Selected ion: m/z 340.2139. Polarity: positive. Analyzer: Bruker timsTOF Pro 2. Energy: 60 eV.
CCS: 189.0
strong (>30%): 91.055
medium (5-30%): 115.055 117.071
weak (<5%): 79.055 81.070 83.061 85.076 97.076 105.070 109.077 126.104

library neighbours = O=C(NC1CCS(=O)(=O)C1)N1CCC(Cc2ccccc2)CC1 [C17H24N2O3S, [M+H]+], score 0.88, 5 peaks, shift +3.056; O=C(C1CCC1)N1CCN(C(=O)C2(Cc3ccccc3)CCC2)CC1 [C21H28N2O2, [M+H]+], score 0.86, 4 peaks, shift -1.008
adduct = [M+H]+
formula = C19H25N5O
diagnostic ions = 91.055 = benzyl/tropylium
smiles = NC1CN(C(=O)C2CCC(c3ccccc3)CC2)CC1n1ccnn1
